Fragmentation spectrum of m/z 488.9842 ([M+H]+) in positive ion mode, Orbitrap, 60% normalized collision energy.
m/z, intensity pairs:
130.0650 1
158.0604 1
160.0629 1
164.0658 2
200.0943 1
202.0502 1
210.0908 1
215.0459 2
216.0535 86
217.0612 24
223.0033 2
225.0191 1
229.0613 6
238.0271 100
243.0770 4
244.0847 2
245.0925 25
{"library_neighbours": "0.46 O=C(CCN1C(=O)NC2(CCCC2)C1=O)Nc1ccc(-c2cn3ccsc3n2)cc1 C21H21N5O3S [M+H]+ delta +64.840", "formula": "C19H15Cl3N2O5S", "fragments": "245.0925 C13H13N2O3+; 243.0770 C13H11N2O3+; 238.0271 C11H9ClNO3+; 229.0613 C12H9N2O3+; 217.0612 C11H9N2O3+", "smiles": "O=C(O)c1cc2c(Cl)c(N3CCN(S(=O)(=O)c4c(Cl)cccc4Cl)CC3)ccc2o1", "name": "Vonafexor"}
